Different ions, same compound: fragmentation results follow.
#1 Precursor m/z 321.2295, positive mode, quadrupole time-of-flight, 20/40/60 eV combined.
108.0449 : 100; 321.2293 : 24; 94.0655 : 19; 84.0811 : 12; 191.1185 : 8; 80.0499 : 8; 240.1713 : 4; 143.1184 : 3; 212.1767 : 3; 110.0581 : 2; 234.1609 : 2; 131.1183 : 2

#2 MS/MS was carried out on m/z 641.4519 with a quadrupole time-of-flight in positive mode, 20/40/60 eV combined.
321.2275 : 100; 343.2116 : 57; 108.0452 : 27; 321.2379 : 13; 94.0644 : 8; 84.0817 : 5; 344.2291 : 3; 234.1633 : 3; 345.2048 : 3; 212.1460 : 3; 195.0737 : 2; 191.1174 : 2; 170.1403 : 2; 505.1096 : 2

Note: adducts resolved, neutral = 320.2222 from 321.2295 as [M+H]+; 320.2223 from 641.4519 as [2M+H]+.
FORMULA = C17H28N4O2
FRAGMENTS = from the [M+H]+ precursor, 191.1185 C11H15N2O+; 108.0449 C6H6NO+; 94.0655 C6H8N+; 84.0811 C5H10N+; 80.0499 C5H6N+
SMILES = CC(C)NC(=O)CN(C)C1CCN(C(=O)c2cccn2C)CC1
